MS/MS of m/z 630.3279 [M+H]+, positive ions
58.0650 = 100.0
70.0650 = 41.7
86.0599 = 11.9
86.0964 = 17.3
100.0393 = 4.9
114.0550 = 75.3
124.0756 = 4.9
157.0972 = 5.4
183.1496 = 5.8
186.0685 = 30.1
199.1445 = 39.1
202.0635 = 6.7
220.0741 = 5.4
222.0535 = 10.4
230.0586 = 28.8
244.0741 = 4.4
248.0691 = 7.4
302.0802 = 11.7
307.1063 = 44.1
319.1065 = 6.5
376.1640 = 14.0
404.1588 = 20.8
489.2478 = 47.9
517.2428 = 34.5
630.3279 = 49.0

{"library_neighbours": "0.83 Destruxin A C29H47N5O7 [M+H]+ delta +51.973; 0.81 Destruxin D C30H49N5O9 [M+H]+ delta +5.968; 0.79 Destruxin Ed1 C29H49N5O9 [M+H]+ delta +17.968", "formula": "C29H48ClN5O8", "diagnostic_ions": "86.0964 = leucine/isoleucine immonium, 70.0650 = pyrrolinium (proline/pyrrolidine immonium)", "class": "Peptidomimetics / Depsipeptides", "groups": "lactone, lactam, alcohol, pyrrolidine", "smiles": "CCC(C)C1NC(=O)C2CCCN2C(=O)C(CC(O)CCl)OC(=O)CCNC(=O)C(C)N(C)C(=O)C(C(C)C)N(C)C1=O", "name": "Destruxin chl", "reported_from": "Metarhizium anisopliae", "instrument": "Orbitrap ID-X", "collision_energy": "merged NCE 20/30/60"}
